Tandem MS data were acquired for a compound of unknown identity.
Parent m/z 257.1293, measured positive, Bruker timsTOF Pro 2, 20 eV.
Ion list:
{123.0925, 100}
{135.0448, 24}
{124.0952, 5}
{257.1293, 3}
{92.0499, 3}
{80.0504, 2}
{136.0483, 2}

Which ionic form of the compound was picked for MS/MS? [M+H]+. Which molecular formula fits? C15H16N2O2. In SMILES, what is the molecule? Cc1ccc(O)c(C(=O)N(C)Cc2ccccn2)c1. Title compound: 2-hydroxy-N,5-dimethyl-N-[(pyridin-2-yl)methyl]benzamide.
